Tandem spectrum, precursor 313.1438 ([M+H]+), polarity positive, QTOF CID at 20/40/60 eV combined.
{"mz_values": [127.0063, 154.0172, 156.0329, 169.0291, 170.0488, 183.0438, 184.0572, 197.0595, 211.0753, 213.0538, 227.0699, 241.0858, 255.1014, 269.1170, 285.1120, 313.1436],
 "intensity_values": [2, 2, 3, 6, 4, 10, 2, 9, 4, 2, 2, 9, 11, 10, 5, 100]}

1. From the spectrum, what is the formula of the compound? C14H21ClN4O2
2. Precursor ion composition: C14H22ClN4O2+
3. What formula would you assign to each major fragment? 285.1120 C12H18ClN4O2+, 269.1170 C12H18ClN4O+, 255.1014 C11H16ClN4O+, 241.0858 C10H14ClN4O+, 170.0488 C7H9ClN3+, 156.0329 C6H7ClN3+
4. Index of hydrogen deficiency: 6
5. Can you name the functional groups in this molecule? pyrimidine, aryl chloride
6. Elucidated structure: Clc1cnc(N2CCCOCC2)nc1N1CCCOCC1
